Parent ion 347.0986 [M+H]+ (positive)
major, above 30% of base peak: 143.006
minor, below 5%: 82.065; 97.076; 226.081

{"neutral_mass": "346.0918", "formula": "C15H20ClFN2O2S", "fragments": "143.006 C7H5ClF+", "rdbe": "6", "smiles": "C1CC(NS(=O)(=O)C2CC2)CN(Cc2c(F)cccc2Cl)C1", "instrument": "Orbitrap ID-X", "collision_energy": "NCE 60%"}
